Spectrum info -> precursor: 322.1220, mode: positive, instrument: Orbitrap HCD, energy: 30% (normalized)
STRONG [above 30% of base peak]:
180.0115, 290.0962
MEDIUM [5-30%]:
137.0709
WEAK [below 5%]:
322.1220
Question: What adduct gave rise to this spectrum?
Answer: [M+H]+
Question: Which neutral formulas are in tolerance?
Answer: C15H19N3O3S (0.0 ppm), C10H22F2NO6P (-1.7 ppm), C12H23ClF3NOS (+1.9 ppm), C10H20ClN7OS (+2.7 ppm), C9H20N7O2PS (+3.2 ppm); 26 CHNOPSFCl formulas within 5 ppm
Question: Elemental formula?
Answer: C15H19N3O3S
Question: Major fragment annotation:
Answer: 290.0962 C14H16N3O2S+, 180.0115 C8H6NO2S+, 137.0709 C7H9N2O+
Question: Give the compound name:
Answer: methyl 4,5-dimethyl-2-{[(1,3,5-trimethyl-1H-pyrazol-4-yl)carbonyl]amino}-3-thiophenecarboxylate
Question: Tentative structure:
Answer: c1(C)nn(C)c(C)c1C(=O)Nc1sc(C)c(C)c1C(=O)OC
